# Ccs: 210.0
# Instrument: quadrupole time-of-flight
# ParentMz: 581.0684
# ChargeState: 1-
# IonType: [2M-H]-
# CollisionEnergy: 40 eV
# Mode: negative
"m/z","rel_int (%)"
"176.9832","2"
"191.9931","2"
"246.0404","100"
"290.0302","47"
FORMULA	C11H11F2NO4S
PRECURSOR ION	C22H21F4N2O8S2-
SMILES	c1(S(=O)(=O)N2CCC(C(=O)O)C2)cc(F)cc(F)c1
